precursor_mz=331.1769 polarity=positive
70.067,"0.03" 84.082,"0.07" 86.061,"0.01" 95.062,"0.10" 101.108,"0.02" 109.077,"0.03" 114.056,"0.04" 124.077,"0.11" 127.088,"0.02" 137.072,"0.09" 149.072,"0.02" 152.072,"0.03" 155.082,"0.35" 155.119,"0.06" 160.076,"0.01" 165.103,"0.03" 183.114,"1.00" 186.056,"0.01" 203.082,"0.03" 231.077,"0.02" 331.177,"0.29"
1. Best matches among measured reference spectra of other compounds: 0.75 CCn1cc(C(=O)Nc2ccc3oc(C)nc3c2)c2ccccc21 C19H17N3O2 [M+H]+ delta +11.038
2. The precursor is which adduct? [M+H]+
3. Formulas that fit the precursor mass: C10H28ClN6O2P (-1.1 ppm), C17H22N4O3 (+1.3 ppm), C13H28ClFN2O4 (-7.7 ppm), C12H20F2N8O (-9.7 ppm); 39 CHNOPSFCl formulas within 10 ppm
4. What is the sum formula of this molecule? C17H22N4O3
5. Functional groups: amide; methoxy; secondary amine; benzene ring; pyrrolidine
6. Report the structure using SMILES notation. COc1ccc(-c2noc(CCC(=O)N(C)C3CCNC3)n2)cc1
7. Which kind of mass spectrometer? Bruker timsTOF Pro 2
8. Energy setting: 20/40/60 eV combined
9. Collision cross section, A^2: 181.4
